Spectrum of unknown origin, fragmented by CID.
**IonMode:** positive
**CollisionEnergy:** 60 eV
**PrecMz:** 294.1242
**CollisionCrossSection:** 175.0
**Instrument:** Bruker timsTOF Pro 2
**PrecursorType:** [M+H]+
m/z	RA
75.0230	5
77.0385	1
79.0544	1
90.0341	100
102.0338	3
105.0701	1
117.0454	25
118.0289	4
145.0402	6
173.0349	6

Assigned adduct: [M+H]+. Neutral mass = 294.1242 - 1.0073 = 293.1169 Da.
Accurate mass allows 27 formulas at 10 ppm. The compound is C17H15N3O2 (+1.7 ppm, 12 rings plus double bonds).
Candidate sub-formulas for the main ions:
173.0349 C9H5N2O2+, loss of C8H11N
145.0402 C8H5N2O+, loss of C9H11NO
117.0454 C7H5N2+, loss of C10H11NO2
90.0341 C6H4N+, loss of C11H12N2O2
75.0230 C6H3+, loss of C11H13N3O2
Here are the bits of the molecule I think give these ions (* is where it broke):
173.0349 *C(=O)c1cccc(-c2ncon2)c1
145.0402 *c1cccc(-c2ncon2)c1
75.0230 *c1cccc(*)c1
Conclusion: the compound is Cc1cc(C)cc(NC(=O)c2cccc(-c3ncon3)c2)c1, formula C17H15N3O2.
